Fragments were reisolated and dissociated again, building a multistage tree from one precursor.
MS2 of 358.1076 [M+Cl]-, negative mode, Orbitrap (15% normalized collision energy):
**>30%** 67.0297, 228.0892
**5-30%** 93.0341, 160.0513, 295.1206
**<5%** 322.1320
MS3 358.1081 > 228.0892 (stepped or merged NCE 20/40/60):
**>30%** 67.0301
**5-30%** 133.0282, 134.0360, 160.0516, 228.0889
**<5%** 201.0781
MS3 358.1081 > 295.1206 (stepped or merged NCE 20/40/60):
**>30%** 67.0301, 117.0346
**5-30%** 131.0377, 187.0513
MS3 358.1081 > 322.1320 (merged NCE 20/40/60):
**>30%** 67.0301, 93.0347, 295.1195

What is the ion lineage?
C17H17ClN5O2- -(C6H7ClO)-> C11H10N5O-
C17H17ClN5O2- -(CH2ClN)-> C16H15N4O2-
C17H17ClN5O2- -(ClH)-> C17H16N5O2-
{"formula": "C17H17N5O2", "smiles": "N#Cc1nc(COc2ccccc2)oc1NCCCn1ccnc1"}
